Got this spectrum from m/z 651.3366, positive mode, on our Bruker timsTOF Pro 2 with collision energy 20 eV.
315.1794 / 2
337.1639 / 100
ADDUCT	[2M+Na]+
FORMULA	C17H22N4O2
FRAGMENTS	337.1639 C17H22N4NaO2+
